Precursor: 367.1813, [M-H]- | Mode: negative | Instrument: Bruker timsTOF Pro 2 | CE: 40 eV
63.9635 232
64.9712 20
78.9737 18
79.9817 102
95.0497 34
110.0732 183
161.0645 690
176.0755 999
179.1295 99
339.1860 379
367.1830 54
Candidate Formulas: C18H34Cl2O3 (+0.2 ppm), C17H28N4O3S (+1.0 ppm), C12H29ClN8OS (+3.3 ppm), C23H29O2P (-5.3 ppm), C17H25FN4O4 (+7.0 ppm); 54 CHNOPSFCl formulas within 10 ppm
Formula: C17H28N4O3S
Groups: lactam, sulfonamide, pyrazole
Smiles: Cc1cc(N2CCCC(NS(=O)(=O)CC3CCCCC3)C2=O)n(C)n1
